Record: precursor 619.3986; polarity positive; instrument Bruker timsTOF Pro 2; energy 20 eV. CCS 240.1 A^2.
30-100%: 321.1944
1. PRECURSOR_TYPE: [2M+Na]+
2. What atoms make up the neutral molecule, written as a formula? C19H26N2O
3. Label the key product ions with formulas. 321.1944 C19H26N2NaO+
